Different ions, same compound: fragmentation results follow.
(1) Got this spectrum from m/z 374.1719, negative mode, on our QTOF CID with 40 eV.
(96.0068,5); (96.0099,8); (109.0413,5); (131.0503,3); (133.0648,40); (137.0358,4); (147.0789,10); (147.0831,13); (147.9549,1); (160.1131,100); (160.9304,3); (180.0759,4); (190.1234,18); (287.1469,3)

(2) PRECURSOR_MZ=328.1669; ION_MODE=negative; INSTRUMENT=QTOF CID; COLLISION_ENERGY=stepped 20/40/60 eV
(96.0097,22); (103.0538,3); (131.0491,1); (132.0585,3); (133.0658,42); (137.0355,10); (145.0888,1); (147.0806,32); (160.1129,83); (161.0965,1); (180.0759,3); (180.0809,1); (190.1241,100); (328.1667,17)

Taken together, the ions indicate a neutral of 329.1737 from 374.1719 as [M+HCOO]-; 329.1742 from 328.1669 as [M-H]-.
FORMULA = C18H23N3O3
FRAGMENTS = from the [M-H]- precursor, 190.1241 C12H16NO-, 160.1129 C11H14N-, 147.0806 C10H11O-, 133.0658 C9H9O-, 96.0097 C4H2NO2-
SMILES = CCc1ccc(C2CN(C(=O)NCc3cc(C)no3)CCO2)cc1
